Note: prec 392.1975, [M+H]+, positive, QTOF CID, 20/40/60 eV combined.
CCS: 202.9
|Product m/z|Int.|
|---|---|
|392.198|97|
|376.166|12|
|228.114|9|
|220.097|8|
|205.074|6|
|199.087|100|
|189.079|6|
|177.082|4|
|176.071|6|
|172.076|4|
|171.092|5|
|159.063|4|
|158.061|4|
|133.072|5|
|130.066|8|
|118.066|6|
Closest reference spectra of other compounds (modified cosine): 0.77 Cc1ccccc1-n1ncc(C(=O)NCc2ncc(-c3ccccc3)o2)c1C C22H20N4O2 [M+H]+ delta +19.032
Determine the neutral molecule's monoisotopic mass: 391.1896
Which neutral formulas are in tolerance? C23H25N3O3 (+1.6 ppm), C19H29F3NO2P (+3.6 ppm), C13H29N9OS2 (-8.8 ppm); 81 CHNOPSFCl formulas within 10 ppm
Based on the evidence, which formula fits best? C23H25N3O3
What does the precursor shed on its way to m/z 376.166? CH4
What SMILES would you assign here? COc1cc2c(cc1OC)CN(C(=O)c1c(C)nn(-c3ccccc3)c1C)CC2
